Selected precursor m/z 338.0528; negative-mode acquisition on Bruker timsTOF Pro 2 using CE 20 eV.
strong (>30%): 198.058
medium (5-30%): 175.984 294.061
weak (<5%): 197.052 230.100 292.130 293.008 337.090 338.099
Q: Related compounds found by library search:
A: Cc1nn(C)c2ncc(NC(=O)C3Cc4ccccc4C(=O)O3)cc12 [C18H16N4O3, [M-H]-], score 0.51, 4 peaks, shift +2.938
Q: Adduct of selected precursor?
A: [M-H]-
Q: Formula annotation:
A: C15H17NO4S2
Q: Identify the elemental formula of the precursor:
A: C15H16NO4S2-
Q: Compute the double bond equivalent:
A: 8
Q: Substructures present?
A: carboxylic acid; sulfonamide; benzene ring; thiophene
Q: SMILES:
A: Cc1ccc(S(=O)(=O)NCCc2ccc(CC(=O)O)cc2)s1
